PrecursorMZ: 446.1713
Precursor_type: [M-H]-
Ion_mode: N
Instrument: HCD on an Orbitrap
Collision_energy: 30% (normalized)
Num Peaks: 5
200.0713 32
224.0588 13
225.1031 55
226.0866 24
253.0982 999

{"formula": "C25H25N3O5", "fragments": "253.0982 C15H13N2O2-, 225.1031 C14H13N2O-", "rdbe": "15", "smiles": "COc1cc(CNC(=O)Nc2ccc3c(c2)C(=O)N(CC)c2ccccc2O3)ccc1OC"}
